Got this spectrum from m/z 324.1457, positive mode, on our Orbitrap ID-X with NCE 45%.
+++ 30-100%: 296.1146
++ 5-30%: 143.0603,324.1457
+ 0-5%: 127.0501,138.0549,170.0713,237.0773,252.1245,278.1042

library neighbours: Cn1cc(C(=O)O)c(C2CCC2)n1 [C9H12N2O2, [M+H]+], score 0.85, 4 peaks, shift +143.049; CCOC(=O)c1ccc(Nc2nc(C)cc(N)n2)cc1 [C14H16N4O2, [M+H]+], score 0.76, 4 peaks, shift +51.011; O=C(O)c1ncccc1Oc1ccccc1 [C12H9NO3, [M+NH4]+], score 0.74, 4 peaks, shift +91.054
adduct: [M+H]+
formula: C17H17N5O2
fragments: 296.1146 C15H14N5O2+; 252.1245 C14H14N5+; 127.0501 C5H7N2O2+
smiles: CCOC(=O)c1cnn(-c2cc(Nc3ccccc3)ncn2)c1C
name: ethyl 1-(6-anilino-4-pyrimidinyl)-5-methyl-1H-pyrazole-4-carboxylate
